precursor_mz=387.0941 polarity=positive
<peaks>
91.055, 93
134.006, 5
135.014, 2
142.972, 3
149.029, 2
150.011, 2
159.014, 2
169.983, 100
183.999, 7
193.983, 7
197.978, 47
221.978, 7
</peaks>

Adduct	[M+H]+
Formula	C20H19ClN2O2S
Fragments	221.978 C10H5ClNOS+; 197.978 C8H5ClNOS+; 193.983 C9H5ClNS+; 169.983 C7H5ClNS+; 91.055 C7H7+
Rdbe	12
Smiles	O=C1Nc2cc(Cl)ccc2SC1CC(=O)N(Cc1ccccc1)C1CC1
Instrument	Bruker timsTOF Pro 2
Collision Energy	60 eV
Ccs	191.2
